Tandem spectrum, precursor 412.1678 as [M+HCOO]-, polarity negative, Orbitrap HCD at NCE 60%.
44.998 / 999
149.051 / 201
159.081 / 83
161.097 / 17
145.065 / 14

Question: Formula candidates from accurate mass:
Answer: C21H22FN3O2 (0.0 ppm), C14H30N3O4PS (+0.4 ppm), C15H27ClF5NO (-1.5 ppm), C14H22FN9S (-1.9 ppm), C10H24F3N5O6 (+4.7 ppm); 30 CHNOPSFCl formulas within 5 ppm
Question: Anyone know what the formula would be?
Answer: C21H22FN3O2
Question: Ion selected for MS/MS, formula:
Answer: C22H23FN3O4-
Question: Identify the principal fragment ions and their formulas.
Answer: 159.081 C11H11O-; 149.051 C8H6FN2-
Question: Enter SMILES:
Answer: Cn1c(CNC(=O)C2(c3ccccc3)CCOCC2)nc2cc(F)ccc21
Question: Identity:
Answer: N-[(5-fluoro-1-methyl-1H-1,3-benzodiazol-2-yl)methyl]-4-phenyloxane-4-carboxamide
